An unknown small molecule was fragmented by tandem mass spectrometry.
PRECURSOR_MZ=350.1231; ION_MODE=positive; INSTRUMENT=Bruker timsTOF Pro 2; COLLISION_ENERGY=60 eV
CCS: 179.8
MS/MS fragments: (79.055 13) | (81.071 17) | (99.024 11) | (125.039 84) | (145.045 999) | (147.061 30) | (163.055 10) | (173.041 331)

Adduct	[M+H]+
Precursor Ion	C18H21FNO3S+
Fragments	147.061 C10H8F+, 145.045 C10H6F+
Formula	C18H20FNO3S
Rdbe	9
Smiles	C1CC(S(C)(=O)=O)CCC1NC(=O)c1ccc(F)c2ccccc12
